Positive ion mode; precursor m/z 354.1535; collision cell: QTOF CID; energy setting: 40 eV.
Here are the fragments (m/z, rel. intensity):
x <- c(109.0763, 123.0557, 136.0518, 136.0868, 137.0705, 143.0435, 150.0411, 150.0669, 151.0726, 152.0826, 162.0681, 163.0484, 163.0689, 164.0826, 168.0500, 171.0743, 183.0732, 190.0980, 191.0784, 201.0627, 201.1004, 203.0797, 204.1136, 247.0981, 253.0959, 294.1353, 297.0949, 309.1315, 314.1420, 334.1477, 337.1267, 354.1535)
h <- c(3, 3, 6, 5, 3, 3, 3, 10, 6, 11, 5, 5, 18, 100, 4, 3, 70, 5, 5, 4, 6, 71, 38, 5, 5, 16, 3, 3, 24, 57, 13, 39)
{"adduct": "[M+H]+", "neutral_mass": "353.1463", "precursor_ion": "C16H19F3N5O+", "fragments": "203.0797 C9H10F3N2+, 183.0732 C9H9F2N2+, 164.0826 C8H10N3O+", "formula": "C16H18F3N5O", "rdbe": "9", "groups": "aniline nitrogen, imidazole, trifluoromethyl", "smiles": "O=c1c(NCC2CCc3nc(C(F)(F)F)cn3C2)nccn1C1CC1"}
